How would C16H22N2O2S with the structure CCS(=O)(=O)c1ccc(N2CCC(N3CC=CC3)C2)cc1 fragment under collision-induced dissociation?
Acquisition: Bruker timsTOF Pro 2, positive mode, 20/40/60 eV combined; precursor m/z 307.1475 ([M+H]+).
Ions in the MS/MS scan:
94.0652, 6 = C6H8N+
105.0576, 15 = C7H7N+
117.0576, 6 = C8H7N+
119.0730, 10 = C8H9N+
144.0812, 11 = C10H10N+
145.0891, 100 = C10H11N+
170.0274, 7 = C7H8NO2S+
198.0588, 16 = C9H12NO2S+
210.0588, 20 = C10H12NO2S+
238.0900, 48 = C12H16NO2S+
279.1164, 11 = C14H19N2O2S+
307.1480, 58 = C16H23N2O2S+
Ion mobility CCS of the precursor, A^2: 181.0
